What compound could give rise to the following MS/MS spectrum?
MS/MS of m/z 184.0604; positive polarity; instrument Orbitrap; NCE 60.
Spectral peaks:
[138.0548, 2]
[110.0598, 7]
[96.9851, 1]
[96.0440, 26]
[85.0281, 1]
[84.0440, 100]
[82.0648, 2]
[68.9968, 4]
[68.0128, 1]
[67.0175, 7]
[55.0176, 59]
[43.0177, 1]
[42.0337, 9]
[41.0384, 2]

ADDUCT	[M+H]+
FORMULA	C8H9NO4
SMILES	O=C(O)Cn1c(C)cc(O)cc1=O
